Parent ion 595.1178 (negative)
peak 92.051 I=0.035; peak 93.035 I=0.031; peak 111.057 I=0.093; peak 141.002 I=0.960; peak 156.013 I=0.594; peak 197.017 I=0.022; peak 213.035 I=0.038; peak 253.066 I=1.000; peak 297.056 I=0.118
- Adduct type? [2M-H]-
- Write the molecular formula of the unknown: C12H14N2O5S
- Interpreted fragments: 253.066 C11H13N2O3S-; 156.013 C6H6NO2S-; 141.002 C6H5O2S-; 111.057 C5H7N2O-; 93.035 C6H5O-
- Output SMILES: O=C(O)c1ccc(S(=O)(=O)NCC(=O)NC2CC2)cc1
- MS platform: Bruker timsTOF Pro 2
- Energy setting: 60 eV
- Collision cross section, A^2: 221.4
